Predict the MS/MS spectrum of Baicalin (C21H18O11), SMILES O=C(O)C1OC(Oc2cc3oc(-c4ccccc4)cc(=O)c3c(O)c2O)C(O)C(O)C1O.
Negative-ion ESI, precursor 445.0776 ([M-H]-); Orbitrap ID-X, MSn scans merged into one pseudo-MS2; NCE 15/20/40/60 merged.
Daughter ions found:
ion 57.034: 0.08, ion 65.003: 0.14, ion 85.029: 0.29, ion 113.024: 0.28, ion 136.988: 0.10, ion 139.004: 0.11, ion 169.066: 0.09, ion 175.025: 0.20, ion 223.039: 0.11, ion 241.050: 0.11, ion 269.045: 1.00, ion 445.076: 0.18
